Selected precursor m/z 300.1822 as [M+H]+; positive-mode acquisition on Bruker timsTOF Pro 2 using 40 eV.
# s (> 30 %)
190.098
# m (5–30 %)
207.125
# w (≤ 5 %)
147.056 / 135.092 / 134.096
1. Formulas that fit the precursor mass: C16H21N5O (+1.0 ppm), C15H26ClN3O (-5.1 ppm), C11H21F4N5 (+5.4 ppm), C15H25NO5 (+5.5 ppm), C10H26ClN5O3 (+8.4 ppm); 16 CHNOPSFCl formulas within 10 ppm
2. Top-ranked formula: C16H21N5O
3. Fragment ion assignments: 207.125 C10H15N4O+, 190.098 C10H12N3O+, 147.056 C8H7N2O+, 135.092 C8H11N2+, 134.096 C9H12N+
4. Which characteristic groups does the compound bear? amide, tertiary amine, pyridine, piperidine, pyrazole
5. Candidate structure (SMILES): NC(=O)c1cc(C2CCCN(CCc3ccccn3)C2)n[nH]1
6. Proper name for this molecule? 3-{1-[2-(pyridin-2-yl)ethyl]piperidin-3-yl}-1H-pyrazole-5-carboxamide
